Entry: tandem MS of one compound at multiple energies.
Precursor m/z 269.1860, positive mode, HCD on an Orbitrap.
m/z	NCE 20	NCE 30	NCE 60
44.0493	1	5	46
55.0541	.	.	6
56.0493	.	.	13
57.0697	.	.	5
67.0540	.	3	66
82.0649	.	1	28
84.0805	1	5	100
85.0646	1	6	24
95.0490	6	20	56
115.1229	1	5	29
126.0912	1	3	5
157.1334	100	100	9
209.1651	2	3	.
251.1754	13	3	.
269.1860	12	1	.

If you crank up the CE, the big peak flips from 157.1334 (C8H17N2O+) to 84.0805 (C5H10N+).
adduct: [M+H]+
fragments: 251.1754 C14H23N2O2+; 157.1334 C8H17N2O+; 115.1229 C6H15N2+; 95.0490 C6H7O+; 85.0646 C5H9O+; 84.0805 C5H10N+; 82.0649 C5H8N+; 67.0540 C5H7+
formula: C14H24N2O3
smiles: CC(=O)N1CCC(CN(C)C(=O)C2(O)CCCC2)C1
